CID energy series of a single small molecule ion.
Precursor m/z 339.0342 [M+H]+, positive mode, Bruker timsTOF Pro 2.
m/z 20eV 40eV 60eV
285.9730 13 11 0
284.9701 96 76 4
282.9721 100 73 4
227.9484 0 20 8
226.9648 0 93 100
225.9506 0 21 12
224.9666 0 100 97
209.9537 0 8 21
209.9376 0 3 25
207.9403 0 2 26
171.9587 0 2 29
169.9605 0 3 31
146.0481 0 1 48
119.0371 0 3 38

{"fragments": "282.9721 C10H8BrN2O3+, 224.9666 C8H6BrN2O+, 207.9403 C8H3BrNO+, 146.0481 C8H6N2O+", "formula": "C14H15BrN2O3", "name": "tert-butyl 2-(6-bromo-4-oxo-3,4-dihydroquinazolin-3-yl)acetate", "smiles": "CC(C)(C)OC(=O)Cn1cnc2ccc(Br)cc2c1=O"}
